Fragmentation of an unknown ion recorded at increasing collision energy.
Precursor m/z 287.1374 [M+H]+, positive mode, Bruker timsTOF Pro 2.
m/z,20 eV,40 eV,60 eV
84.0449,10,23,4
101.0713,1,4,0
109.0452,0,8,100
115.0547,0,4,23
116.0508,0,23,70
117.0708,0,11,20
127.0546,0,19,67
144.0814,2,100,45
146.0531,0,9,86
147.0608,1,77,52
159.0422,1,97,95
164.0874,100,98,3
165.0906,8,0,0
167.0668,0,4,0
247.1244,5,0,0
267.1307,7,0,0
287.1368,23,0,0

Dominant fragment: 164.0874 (C10H11FN+) at low energy, 109.0452 (C7H6F+) at high energy.
Fragments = 164.0874 C10H11FN+; 159.0422 C8H6F3+; 147.0608 C10H8F+; 146.0531 C10H7F+; 115.0547 C9H7+; 109.0452 C7H6F+; 84.0449 C4H6NO+
Formula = C14H17F3N2O
Smiles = CC(Cc1ccccc1C(F)(F)F)NC(=O)N1CCC1
